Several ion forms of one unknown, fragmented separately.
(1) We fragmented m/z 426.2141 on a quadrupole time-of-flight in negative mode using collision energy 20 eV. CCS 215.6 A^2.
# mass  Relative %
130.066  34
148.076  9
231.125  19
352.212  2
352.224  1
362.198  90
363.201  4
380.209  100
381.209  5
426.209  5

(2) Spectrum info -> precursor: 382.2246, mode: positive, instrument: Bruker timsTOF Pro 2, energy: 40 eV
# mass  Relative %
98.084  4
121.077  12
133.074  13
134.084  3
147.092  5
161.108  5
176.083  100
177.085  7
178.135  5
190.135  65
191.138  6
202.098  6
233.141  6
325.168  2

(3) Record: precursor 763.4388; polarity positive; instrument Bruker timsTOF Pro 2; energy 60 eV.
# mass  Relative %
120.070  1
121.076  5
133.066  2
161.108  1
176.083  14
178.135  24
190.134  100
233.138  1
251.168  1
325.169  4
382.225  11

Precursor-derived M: 381.2159 from 426.2141 as [M+HCOO]-; 381.2173 from 382.2246 as [M+H]+; 381.2158 from 763.4388 as [2M+H]+.
1. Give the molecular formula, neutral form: C21H27N5O2
2. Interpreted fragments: from the [2M+H]+ precursor, 382.225 C21H28N5O2+, 190.134 C11H16N3+, 178.135 C10H16N3+, 176.083 C9H10N3O+, 121.076 C7H9N2+
3. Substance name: 3-(2-hydroxy-2,3-dihydro-1H-inden-1-yl)-1-{[6-(4-methylpiperazin-1-yl)pyridin-3-yl]methyl}urea
4. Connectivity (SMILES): CN1CCN(c2ccc(CNC(=O)NC3c4ccccc4CC3O)cn2)CC1
